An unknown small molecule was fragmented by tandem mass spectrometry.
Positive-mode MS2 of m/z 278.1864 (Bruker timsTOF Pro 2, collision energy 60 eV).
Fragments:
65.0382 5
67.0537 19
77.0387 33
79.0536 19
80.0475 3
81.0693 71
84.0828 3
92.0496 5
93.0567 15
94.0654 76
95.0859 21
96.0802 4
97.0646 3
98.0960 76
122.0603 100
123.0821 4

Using [M+H]+, the arithmetic 278.1864 - 1.0073 gives 277.1791 Da for M.
8 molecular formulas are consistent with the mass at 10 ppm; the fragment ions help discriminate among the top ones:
C15H23N3O2 +0.3 ppm, 100%
C8H23N9S -2.1 ppm, 69%
C10H24ClN7 +3.4 ppm, 65%
C8H20FN9O +5.9 ppm, 70%
C13H22F3N3 +9.2 ppm, 68%
The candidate C15H23N3O2 wins on explained fragment intensity; error +0.3 ppm, RDBE 6.
Breaking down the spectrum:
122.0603 C7H8NO+, loss of C8H16N2O
98.0960 C6H12N+, loss of C9H12N2O2
95.0859 C7H11+, loss of C8H13N3O2
94.0654 C6H8N+, loss of C9H16N2O2
93.0567 C6H7N+, loss of C9H17N2O2
81.0693 C6H9+, loss of C9H15N3O2
79.0536 C6H7+, loss of C9H17N3O2
77.0387 C6H5+, loss of C9H19N3O2
67.0537 C5H7+, loss of C10H17N3O2
Candidate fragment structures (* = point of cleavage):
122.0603 *C(=O)c1[nH]c(C)cc1C
98.0960 *NC1(*)CCCCC1
95.0859 *CC1(*)CCCCC1
94.0654 *c1[nH]c(C)cc1C
Our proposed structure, Cc1cc(C)c(C(=O)NC2(CC(N)=O)CCCCC2)[nH]1, matches the formula C15H23N3O2.
